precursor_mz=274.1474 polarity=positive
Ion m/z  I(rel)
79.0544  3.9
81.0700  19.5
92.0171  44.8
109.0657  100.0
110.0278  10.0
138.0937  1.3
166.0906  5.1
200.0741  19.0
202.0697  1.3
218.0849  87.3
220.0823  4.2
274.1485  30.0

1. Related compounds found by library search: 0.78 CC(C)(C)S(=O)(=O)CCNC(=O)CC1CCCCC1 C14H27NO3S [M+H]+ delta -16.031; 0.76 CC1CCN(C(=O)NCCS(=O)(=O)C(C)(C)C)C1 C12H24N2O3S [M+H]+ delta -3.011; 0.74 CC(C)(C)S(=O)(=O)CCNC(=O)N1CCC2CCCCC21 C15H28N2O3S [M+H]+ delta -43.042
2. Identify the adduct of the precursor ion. [M+H-H2O]+
3. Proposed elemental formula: C13H25NO4S
4. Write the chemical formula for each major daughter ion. 218.0849 C9H16NO3S+, 200.0741 C9H14NO2S+, 166.0906 C6H16NO2S+, 110.0278 C2H8NO2S+, 109.0657 C7H9O+, 92.0171 C2H6NOS+, 81.0700 C6H9+, 79.0544 C6H7+
5. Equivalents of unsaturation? 2
6. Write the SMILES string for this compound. CC(C)(C)S(=O)(=O)CCNC(=O)C1(O)CCCCC1
7. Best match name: 1-hydroxy-N-[2-(2-methylpropane-2-sulfonyl)ethyl]cyclohexane-1-carboxamide
8. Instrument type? Bruker timsTOF Pro 2
9. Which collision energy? 20 eV
10. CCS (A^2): 163.2
